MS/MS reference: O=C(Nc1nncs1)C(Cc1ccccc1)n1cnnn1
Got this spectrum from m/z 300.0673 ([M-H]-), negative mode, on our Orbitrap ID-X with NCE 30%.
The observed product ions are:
strong (>30%): 230.0382 [C11H8N3OS-] 213.0771 171.0554 69.0200 [CHN4-]
medium (5-30%): 300.0655 [C12H10N7OS-] 241.0831 181.0054 143.0606 122.0227 99.9968 [C2H2N3S-] 57.9751 41.0140
weak (<5%): 272.0598 268.0274 66.0091 [C2N3-]
